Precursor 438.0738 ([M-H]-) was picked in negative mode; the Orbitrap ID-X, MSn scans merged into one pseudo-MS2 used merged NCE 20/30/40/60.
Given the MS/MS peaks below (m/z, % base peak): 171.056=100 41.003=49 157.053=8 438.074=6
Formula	C19H16F3N3O4S
Groups	sulfonamide; benzene ring; trifluoromethyl
Smiles	O=c1ccc(-c2ccccc2)nn1CCNS(=O)(=O)c1ccc(OC(F)(F)F)cc1
